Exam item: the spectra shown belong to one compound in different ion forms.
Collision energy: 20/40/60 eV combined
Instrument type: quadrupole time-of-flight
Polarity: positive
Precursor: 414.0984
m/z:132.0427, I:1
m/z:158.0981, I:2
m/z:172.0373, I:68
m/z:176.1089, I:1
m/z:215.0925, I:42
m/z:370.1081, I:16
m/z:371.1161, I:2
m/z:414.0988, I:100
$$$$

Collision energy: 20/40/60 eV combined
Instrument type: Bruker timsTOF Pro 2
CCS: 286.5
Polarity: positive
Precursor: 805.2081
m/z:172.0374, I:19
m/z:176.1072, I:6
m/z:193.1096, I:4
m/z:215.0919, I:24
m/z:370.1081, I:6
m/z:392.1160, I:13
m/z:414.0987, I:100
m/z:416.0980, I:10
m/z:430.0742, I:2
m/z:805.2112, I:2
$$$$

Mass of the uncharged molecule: 391.1092 from 414.0984 as [M+Na]+, 391.1094 from 805.2081 as [2M+Na]+.
Question: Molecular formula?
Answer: C19H21NO6S
Question: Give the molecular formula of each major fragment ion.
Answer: from the [M+Na]+ precursor, 370.1081 C18H21NNaO4S+, 172.0373 C8H7NNaO2+
Question: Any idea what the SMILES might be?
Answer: C(C)CCN(c1ccccc1C(=O)O)S(=O)(=O)c1ccc2c(c1)OCCO2
